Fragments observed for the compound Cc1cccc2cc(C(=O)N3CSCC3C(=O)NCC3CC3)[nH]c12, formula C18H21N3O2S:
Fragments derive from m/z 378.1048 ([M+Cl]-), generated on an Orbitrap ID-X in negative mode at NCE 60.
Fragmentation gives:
41.9981	103	CNO-
63.9619	115
64.9697	139
86.0242	515
93.9962	133
98.0606	34	C5H8NO-
127.9903	61
130.0656	999	C9H8N-
139.0870	231	C7H11N2O-
155.0609	77	C10H7N2-
156.0811	52
165.0663	101	C8H9N2O2-
172.0761	118	C11H10NO-
199.0869	249	C12H11N2O-
224.0822	77	C13H10N3O-
226.0741	27
227.1182	70
253.1340	20
278.1290	363	C17H16N3O-
